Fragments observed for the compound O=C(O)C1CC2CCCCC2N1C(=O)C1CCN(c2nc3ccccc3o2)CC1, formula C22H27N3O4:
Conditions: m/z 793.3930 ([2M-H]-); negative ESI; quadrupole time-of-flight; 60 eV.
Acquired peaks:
133.041=7
168.103=57
201.103=4
227.082=6
352.203=23
396.193=100
Ion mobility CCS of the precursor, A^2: 286.8
